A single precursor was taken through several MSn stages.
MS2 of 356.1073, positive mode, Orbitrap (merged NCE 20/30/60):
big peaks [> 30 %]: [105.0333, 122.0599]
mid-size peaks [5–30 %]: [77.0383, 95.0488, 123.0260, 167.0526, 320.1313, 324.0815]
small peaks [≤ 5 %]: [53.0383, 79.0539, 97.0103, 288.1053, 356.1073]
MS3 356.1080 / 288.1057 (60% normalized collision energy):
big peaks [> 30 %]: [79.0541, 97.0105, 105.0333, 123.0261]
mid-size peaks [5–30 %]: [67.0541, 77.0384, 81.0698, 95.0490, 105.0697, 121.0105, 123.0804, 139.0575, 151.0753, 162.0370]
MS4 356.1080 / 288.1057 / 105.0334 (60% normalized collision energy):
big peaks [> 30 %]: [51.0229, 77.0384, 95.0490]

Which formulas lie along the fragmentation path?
C17H23ClNO3S+, minus CH5ClO gives C16H18NO2S+, minus C9H13NOS gives C7H5O+
1. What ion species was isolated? [M+H]+
2. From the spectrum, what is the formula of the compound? C17H22ClNO3S
3. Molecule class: Benzene and substituted derivatives / Benzoic acids and derivatives
4. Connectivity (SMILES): COC(=O)CCCCC1SCC(NC(=O)c2ccccc2)C1Cl
